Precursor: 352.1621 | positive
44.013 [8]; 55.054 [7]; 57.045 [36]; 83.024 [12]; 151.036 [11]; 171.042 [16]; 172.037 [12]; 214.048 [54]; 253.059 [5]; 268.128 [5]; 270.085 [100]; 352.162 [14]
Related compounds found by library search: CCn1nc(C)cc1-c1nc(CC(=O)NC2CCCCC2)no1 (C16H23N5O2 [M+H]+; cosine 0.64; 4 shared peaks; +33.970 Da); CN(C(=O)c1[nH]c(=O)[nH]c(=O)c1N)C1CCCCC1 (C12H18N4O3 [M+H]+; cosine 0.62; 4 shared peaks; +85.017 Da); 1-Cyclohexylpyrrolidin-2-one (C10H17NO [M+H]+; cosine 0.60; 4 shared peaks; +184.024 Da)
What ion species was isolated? [M+H]+
Which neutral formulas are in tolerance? C13H23F2N5O2S (+2.2 ppm), C18H20F3N3O (-2.9 ppm), C13H26FN5OS2 (-4.1 ppm), C20H24ClF2N (-4.9 ppm), C9H23F2N5O7 (-4.9 ppm); 26 CHNOPSFCl formulas within 5 ppm
Molecular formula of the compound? C18H20F3N3O
Any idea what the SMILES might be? COc1cc(-c2ccc(C(F)(F)F)cc2)nc(NC2CCCCC2)n1
MS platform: Orbitrap ID-X, MSn scans merged into one pseudo-MS2
CE: merged NCE 20/40/45/60
